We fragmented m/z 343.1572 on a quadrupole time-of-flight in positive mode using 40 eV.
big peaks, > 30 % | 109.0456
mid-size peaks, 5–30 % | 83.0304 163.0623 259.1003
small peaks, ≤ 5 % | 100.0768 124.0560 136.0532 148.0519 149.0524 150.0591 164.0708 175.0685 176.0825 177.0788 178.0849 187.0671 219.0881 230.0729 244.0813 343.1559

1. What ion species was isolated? [M+H]+
2. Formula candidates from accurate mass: C18H19FN4O2 (+2.1 ppm), C12H21F3N4O4 (-4.6 ppm), C12H24ClFN4O4 (+8.5 ppm); 57 CHNOPSFCl formulas within 10 ppm
3. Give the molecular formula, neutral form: C18H19FN4O2
4. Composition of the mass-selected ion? C18H20FN4O2+
5. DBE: 11
6. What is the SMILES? Cc1noc2ncnc(N(Cc3cccc(F)c3)CC3CCCO3)c12
7. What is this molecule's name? N-[(3-fluorophenyl)methyl]-3-methyl-N-[(oxolan-2-yl)methyl]-[1,2]oxazolo[5,4-d]pyrimidin-4-amine
